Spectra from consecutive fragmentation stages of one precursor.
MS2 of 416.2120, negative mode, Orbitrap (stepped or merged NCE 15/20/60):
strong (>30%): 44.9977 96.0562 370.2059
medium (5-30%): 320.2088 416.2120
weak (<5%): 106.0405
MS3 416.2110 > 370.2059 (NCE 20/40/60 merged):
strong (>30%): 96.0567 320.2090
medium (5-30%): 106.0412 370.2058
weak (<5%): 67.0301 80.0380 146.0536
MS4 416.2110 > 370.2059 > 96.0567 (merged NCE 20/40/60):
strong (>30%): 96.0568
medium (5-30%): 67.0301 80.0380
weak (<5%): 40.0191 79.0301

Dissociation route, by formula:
C18H28F2N5O4- -(CH2O2)-> C17H26F2N5O2- -(C13H20F2N2O2)-> C4H6N3-
1. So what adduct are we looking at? [M+HCOO]-
2. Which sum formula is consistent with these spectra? C17H27F2N5O2
3. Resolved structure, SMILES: O=C(NCc1nccn1C(F)F)NCC1(N2CCOCC2)CCCCC1
